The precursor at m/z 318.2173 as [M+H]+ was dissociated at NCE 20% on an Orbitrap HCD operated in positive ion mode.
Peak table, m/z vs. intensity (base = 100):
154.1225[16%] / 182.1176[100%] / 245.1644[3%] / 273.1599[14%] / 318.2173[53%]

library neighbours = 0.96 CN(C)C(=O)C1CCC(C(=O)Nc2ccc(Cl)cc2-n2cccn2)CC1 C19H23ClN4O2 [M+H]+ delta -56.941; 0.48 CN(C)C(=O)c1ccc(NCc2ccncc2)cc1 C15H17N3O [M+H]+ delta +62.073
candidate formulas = C18H27N3O2 (-1.0 ppm), C13H28ClN7 (+1.7 ppm), C11H27N9S (-3.1 ppm), C11H24FN9O (+3.9 ppm), C15H28FN3O3 (-4.6 ppm); 7 CHNOPSFCl formulas within 5 ppm
formula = C18H27N3O2
smiles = CC(C)c1cncc(NC(=O)C2CCC(C(=O)N(C)C)CC2)c1
